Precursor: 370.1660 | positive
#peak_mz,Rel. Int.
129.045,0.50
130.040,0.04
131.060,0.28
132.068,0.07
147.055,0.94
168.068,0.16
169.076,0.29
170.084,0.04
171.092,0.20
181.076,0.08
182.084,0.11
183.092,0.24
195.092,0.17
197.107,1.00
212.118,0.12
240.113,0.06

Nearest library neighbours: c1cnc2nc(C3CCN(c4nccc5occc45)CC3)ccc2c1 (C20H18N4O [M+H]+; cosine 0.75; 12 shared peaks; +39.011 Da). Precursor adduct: [M+H]+. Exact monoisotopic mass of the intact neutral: 369.1590. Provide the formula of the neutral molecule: C22H19N5O. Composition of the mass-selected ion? C22H20N5O+. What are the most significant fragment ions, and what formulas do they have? 197.107 C13H13N2+; 169.076 C11H9N2+; 129.045 C8H5N2+. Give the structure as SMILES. O=C(c1cnc2ccccc2n1)N1CCC(c2ccc3cccnc3n2)CC1. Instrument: Orbitrap ID-X. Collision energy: NCE 60%.
